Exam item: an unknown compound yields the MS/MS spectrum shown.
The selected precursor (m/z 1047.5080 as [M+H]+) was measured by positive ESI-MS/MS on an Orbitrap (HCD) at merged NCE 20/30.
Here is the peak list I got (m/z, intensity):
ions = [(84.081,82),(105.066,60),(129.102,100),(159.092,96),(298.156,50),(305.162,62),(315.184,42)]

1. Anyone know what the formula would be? C58H66N10O9
2. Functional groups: lactam; primary amine; carbamate; benzene ring; indole; pyrrolidine
3. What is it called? Pasireotide
4. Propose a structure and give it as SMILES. c1ccccc1C1NC(=O)C2CC(OC(=O)NCCN)CN2C(=O)C(Cc2ccccc2)NC(=O)C(Cc2ccc(OCc3ccccc3)cc2)NC(=O)C(CCCCN)NC(=O)C(Cc2c[nH]c3ccccc23)NC1=O
